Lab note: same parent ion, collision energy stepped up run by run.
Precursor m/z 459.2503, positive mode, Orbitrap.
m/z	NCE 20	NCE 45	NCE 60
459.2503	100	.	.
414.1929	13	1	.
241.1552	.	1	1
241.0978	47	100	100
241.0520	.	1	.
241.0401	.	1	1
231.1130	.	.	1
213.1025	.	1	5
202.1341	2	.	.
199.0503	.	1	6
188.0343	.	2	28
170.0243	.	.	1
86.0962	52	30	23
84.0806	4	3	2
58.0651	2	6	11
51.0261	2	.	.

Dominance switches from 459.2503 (C26H31N6O2+) to 241.0978 (C14H13N2O2+) across the collision energy range.
Precursor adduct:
[M+H]+
Give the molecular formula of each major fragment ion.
414.1929 C24H24N5O2+; 241.0978 C14H13N2O2+; 86.0962 C5H12N+; 58.0651 C3H8N+
Composition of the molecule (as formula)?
C26H30N6O2
Best-matching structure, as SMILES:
CC1CCNC(=O)c2cc3ccc(C(=O)Nc4nc5ccccc5n4CCCN(C)C)cc3n21
